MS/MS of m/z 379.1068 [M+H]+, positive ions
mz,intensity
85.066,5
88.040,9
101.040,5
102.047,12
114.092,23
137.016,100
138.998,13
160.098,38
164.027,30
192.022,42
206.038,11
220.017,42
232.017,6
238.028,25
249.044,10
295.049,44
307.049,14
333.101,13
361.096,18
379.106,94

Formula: C18H19ClN2O5
Fragments: 295.049 C13H12ClN2O4+, 220.017 C11H7ClNO2+, 192.022 C10H7ClNO+
Groups: carboxylic acid, amide, benzene ring, aryl chloride
Smiles: O=C(O)CN(C(=O)Cc1coc(-c2ccc(Cl)cc2)n1)C1CCOCC1
Instrument: Bruker timsTOF Pro 2
Collision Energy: stepped 20/40/60 eV
Ccs: 191.8
